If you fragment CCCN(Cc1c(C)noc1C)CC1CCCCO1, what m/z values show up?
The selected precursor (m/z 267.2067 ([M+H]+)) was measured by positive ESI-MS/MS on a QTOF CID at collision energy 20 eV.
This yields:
INTENSE [over 30%]: m/z 110.0607, 158.1544, 267.2077
MODERATE [5 to 30%]: m/z 156.1390
FAINT [up to 5%]: m/z 170.1550
Ion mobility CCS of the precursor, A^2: 160.8
